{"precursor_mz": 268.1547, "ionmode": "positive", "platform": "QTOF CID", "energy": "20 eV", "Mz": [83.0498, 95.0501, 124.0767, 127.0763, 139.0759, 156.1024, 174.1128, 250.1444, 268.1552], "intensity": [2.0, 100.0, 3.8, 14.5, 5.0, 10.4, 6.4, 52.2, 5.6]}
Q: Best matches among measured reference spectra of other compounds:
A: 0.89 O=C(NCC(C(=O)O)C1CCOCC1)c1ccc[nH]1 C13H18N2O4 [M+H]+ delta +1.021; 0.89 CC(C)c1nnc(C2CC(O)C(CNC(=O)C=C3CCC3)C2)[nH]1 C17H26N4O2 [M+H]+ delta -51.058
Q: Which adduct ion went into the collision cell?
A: [M+H]+
Q: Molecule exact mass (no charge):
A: 267.1471
Q: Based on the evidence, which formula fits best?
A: C14H21NO4
Q: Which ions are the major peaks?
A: 250.1444 C14H20NO3+; 174.1128 C8H16NO3+; 156.1024 C8H14NO2+; 127.0763 C7H11O2+; 95.0501 C6H7O+
Q: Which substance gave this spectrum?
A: 3-(2-cyclobutylideneacetamido)-2-(oxan-4-yl)propanoic acid
Q: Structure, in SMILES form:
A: OC(=O)C(CNC(=O)C=C1CCC1)C1CCOCC1
